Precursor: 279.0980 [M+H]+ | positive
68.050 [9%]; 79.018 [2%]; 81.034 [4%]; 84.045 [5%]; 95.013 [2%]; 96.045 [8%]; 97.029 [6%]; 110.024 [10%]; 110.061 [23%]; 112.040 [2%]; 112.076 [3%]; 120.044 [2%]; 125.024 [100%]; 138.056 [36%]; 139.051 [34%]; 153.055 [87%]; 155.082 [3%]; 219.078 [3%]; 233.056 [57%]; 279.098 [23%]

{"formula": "C13H14N2O5", "fragments": "233.056 C11H9N2O4+; 153.055 C8H9O3+; 139.051 C6H7N2O2+; 138.056 C7H8NO2+; 125.024 C6H5O3+", "smiles": "N(Cc1ccc(C(=O)OCC)o1)C(=O)c1cc(C)on1", "instrument": "Bruker timsTOF Pro 2", "collision_energy": "20 eV", "ccs": "159.4"}
